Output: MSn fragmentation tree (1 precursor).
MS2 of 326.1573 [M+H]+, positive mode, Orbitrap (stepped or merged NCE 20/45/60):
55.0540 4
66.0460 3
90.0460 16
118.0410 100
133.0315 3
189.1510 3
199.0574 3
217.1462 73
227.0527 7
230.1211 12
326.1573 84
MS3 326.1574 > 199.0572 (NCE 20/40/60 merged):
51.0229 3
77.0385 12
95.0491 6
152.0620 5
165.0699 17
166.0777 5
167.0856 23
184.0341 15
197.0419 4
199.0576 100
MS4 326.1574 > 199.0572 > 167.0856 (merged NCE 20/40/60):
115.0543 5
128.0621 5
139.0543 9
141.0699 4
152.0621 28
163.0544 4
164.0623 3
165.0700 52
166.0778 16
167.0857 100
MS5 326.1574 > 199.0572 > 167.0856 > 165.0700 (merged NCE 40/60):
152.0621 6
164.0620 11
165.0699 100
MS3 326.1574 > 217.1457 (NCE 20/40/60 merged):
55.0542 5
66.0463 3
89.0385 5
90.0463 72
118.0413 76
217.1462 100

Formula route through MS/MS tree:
C20H24NOS+ -(C7H13NO)-> C13H11S+ -(S)-> C13H11+ -(H2)-> C13H9+
C20H24NOS+ -(C6H5S)-> C14H19NO+
Elemental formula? C20H23NOS
Annotation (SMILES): O=C(c1ccc(CSc2ccccc2)cc1)N1CCCCCC1
